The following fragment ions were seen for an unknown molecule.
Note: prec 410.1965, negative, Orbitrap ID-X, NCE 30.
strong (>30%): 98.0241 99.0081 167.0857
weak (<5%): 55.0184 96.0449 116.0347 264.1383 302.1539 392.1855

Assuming [M-H]-, what neutral mass results? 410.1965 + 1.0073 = 411.2038 Da.
41 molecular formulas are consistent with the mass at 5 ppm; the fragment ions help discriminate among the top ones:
C17H26FN7O4 +1.8 ppm, 99%
C24H29NO5 -1.9 ppm, 100%
C17H29N7O3S -3.6 ppm, 100%
C20H25N7O3 +4.6 ppm, 98%
Equal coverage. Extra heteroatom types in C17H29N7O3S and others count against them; C24H29NO5 stands (-1.9 ppm, RDBE 11).
Candidate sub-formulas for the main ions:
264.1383 C18H18NO-, loss of C6H10O4
167.0857 C13H11-, loss of C11H17NO5
99.0081 C4H3O3-, loss of C20H25NO2
98.0241 C4H4NO2-, loss of C20H24O3
55.0184 C3H3O-, loss of C21H25NO4
Our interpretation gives Sacubitril (C24H29NO5): CCOC(=O)C(C)CC(Cc1ccc(-c2ccccc2)cc1)NC(=O)CCC(=O)O
